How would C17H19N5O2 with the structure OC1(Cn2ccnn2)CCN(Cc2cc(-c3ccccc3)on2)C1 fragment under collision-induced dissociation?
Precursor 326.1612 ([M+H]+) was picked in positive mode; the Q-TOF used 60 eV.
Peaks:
(77.0390,100.0); (82.0656,29.7); (96.0812,77.2); (103.0545,64.9); (105.0338,60.7);
(112.0762,81.1); (130.0657,40.5); (142.0655,55.7)
CCS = 180.7
